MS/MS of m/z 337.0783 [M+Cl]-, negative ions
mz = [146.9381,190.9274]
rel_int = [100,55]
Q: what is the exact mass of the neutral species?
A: 302.1089
Q: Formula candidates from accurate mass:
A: C16H18N2O2S (0.0 ppm), C12H21ClF2O4 (-2.5 ppm), C10H21Cl2FN4O (+4.2 ppm); 23 CHNOPSFCl formulas within 5 ppm
Q: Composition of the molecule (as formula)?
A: C16H18N2O2S
Q: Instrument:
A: Orbitrap ID-X
Q: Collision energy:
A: NCE 20
